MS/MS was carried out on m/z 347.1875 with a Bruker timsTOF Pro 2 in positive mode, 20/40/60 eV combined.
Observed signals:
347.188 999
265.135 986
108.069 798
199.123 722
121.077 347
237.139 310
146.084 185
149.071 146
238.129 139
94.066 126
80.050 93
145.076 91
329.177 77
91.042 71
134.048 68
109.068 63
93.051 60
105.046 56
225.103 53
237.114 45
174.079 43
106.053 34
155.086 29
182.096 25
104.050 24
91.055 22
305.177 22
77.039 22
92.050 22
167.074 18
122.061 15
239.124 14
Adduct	[M+H]+
Neutral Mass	346.1794
Formula	C21H22N4O
Fragments	265.135 C17H17N2O+; 237.139 C16H17N2+; 199.123 C13H15N2+; 121.077 C7H9N2+; 108.069 C6H8N2+
Smiles	Cn1cc(C2CC2C(=O)Nc2cc(CCc3ccccc3)ccn2)cn1
